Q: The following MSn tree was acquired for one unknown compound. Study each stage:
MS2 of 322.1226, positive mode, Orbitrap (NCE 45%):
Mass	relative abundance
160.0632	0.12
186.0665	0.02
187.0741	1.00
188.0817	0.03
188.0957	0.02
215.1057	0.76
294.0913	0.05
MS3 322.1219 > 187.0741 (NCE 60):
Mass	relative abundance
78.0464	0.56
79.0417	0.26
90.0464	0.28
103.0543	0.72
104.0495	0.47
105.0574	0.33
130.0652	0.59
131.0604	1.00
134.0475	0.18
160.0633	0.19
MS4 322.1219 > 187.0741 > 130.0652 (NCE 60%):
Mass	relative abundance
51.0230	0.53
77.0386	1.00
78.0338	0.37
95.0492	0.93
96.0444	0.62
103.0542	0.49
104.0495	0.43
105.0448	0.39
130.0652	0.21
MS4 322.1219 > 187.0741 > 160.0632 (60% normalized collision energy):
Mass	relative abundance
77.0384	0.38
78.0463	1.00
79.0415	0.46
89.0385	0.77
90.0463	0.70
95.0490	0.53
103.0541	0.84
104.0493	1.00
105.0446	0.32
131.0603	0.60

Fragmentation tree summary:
C15H20N3O3S+ -(C5H11O2S)-> C10H9N3O+ -(CHN)-> C9H8N2O+
1. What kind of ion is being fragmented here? [M+H]+
2. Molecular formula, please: C15H19N3O3S
3. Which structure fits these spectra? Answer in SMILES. CCCS(=O)(=O)Nc1cccc(-c2ccc(OCC)nn2)c1
